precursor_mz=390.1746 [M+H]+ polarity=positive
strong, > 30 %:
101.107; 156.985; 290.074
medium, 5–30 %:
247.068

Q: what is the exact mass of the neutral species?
389.1670
What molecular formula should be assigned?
C21H25ClFN3O
Structure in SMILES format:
Cc1ccc(C(CNC(=O)c2c(F)cccc2Cl)N2CCN(C)CC2)cc1
Instrument:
Orbitrap ID-X
Which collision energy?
30% (normalized)
